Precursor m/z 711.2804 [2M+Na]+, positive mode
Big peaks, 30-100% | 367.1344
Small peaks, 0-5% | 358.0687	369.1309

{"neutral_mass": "344.1449", "formula": "C18H18F2N4O", "fragments": "367.1344 C18H18F2N4NaO+", "instrument": "Bruker timsTOF Pro 2", "collision_energy": "stepped 20/40/60 eV", "ccs": "242.1"}
